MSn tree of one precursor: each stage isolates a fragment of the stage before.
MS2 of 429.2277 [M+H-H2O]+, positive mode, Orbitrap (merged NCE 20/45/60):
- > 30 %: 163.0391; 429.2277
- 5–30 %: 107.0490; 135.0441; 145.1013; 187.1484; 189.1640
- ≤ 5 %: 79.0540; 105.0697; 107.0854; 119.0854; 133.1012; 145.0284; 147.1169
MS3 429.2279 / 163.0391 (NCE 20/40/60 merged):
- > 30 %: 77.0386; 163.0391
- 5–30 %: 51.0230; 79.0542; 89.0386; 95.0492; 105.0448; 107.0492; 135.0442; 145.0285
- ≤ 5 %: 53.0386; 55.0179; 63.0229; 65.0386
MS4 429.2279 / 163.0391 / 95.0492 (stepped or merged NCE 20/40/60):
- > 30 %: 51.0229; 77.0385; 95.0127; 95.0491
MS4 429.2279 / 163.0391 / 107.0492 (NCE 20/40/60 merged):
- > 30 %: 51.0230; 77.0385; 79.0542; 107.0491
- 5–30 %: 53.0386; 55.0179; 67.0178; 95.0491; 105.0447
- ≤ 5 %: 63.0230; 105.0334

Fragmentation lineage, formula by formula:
C25H33O6+, minus C16H26O3 gives C9H7O3+, minus C3O2 gives C6H7O+
C25H33O6+, minus C16H26O3 gives C9H7O3+, minus C2O2 gives C7H7O+
FORMULA	C25H34O7
CLASS	Benzofurans
SMILES	CC(=O)OC1C(O)CC2(C)C(CCC(C)C23Cc2c(O)cc(CO)c(C=O)c2O3)C1(C)C
REPORTED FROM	Stachybotrys chartarum
